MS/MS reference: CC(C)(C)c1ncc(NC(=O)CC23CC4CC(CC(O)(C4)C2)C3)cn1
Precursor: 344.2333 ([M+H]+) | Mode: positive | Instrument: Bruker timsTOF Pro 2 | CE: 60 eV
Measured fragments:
m/z;Int.;ion
69.045;4;
77.039;4;C6H5+
91.055;4;C7H7+
93.070;13;C7H9+
95.049;8;C6H7O+
96.056;13;C4H6N3+
105.070;3;C8H9+
107.086;6;C8H11+
109.064;11;C7H9O+
122.072;11;
133.101;4;C10H13+
136.088;13;C7H10N3+
137.095;58;C9H13O+
151.112;5;C10H15O+
152.119;100;C8H14N3+
178.097;2;C9H12N3O+
344.234;3;C20H30N3O2+
CCS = 195.9
